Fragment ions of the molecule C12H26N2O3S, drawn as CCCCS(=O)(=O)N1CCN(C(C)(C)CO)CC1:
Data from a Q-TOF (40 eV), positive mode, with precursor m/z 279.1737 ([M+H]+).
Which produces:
peak_list <- data.frame(mz = c(85.076, 86.084, 87.092, 207.117, 73.065, 127.124, 143.155, 100.112),
  intensity = c(1.000, 0.444, 0.342, 0.204, 0.051, 0.039, 0.031, 0.027),
  ion = c("C4H9N2+", "C4H10N2+", "C4H11N2+", "C8H19N2O2S+", "C4H9O+", "C7H15N2+", "C8H19N2+", "C6H14N+"))
CCS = 165.7
